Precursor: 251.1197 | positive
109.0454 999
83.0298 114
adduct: [M+H]+
neutral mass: 250.1118
candidate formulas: C14H19O2P (+0.6 ppm), C13H15FN2O2 (+2.7 ppm), C11H20FO3P (-3.9 ppm), C8H15F5N2O (+7.9 ppm), C8H18N4O3S (+9.8 ppm); 13 CHNOPSFCl formulas within 10 ppm
formula: C13H15FN2O2
smiles: CCN(Cc1ccc(F)cc1)C1CC(=O)NC1=O
name: 3-{ethyl[(4-fluorophenyl)methyl]amino}pyrrolidine-2,5-dione
instrument: Bruker timsTOF Pro 2
collision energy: 20/40/60 eV combined
